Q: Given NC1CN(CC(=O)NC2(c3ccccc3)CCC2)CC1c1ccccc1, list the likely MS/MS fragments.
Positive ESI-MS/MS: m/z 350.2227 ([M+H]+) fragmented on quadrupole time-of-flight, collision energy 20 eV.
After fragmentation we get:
103.0552/3 (C8H7+)
131.0863/54 (C10H11+)
158.0975/2 (C11H12N+)
175.1236/34 (C11H15N2+)
203.1186/17 (C12H15N2O+)
220.1450/89 (C12H18N3O+)
350.2232/100 (C22H28N3O+)
